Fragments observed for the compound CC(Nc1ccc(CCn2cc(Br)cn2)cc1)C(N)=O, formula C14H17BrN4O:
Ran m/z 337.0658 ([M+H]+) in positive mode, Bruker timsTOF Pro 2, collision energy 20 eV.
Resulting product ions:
146.097 22 "C10H12N+"
191.118 100 "C11H15N2O+"
292.045 92 "C13H15BrN3+"
337.067 8 "C14H18BrN4O+"
Ion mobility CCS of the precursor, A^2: 165.7
